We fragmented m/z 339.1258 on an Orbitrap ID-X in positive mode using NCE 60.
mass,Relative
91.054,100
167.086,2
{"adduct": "[M+H]+", "neutral_mass": "338.1186", "formula": "C20H19ClN2O", "fragments": "91.054 C7H7+", "smiles": "Clc1ccc(OCc2ccccc2)c(CNCc2ccncc2)c1"}
